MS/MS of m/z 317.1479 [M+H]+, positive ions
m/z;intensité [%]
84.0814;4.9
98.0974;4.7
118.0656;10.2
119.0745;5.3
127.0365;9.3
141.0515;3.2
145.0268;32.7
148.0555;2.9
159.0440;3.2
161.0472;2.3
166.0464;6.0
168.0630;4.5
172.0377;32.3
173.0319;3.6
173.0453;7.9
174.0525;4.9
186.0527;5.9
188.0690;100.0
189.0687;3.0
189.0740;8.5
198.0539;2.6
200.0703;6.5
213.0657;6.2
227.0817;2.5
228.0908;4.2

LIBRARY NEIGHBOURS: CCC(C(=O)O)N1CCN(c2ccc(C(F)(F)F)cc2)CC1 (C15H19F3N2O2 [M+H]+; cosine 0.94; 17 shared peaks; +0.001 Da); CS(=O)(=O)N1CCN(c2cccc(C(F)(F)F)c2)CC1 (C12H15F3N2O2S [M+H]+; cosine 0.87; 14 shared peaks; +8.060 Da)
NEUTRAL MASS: 316.1399
FORMULA: C15H19F3N2O2
PRECURSOR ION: C15H20F3N2O2+
FRAGMENTS: 188.0690 C9H9F3N+, 172.0377 C8H5F3N+, 145.0268 C7H4F3+
SMILES: CCC(C(=O)O)N1CCN(c2cccc(C(F)(F)F)c2)CC1
INSTRUMENT: Bruker timsTOF Pro 2
COLLISION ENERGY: 60 eV
CCS: 176.1
